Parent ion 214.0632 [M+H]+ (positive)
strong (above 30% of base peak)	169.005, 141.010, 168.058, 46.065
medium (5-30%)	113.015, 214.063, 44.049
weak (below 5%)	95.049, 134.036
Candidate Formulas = C10H12ClNO2 (+1.3 ppm), C7H13ClFNO3 (-4.1 ppm), C8H8FN3O3 (+4.5 ppm); 6 CHNOPSFCl formulas within 5 ppm
Formula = C10H12ClNO2
Fragments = 169.005 C8H6ClO2+; 168.058 C9H11ClN+; 141.010 C7H6ClO+; 113.015 C6H6Cl+; 46.065 C2H8N+
Smiles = CN(C)C(C(=O)O)c1ccccc1Cl
Instrument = Orbitrap ID-X
Collision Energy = NCE 30%
